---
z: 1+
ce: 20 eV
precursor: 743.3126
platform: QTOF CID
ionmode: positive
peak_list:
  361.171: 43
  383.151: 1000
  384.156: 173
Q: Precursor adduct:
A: [2M+Na]+
Q: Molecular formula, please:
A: C18H24N4O2S
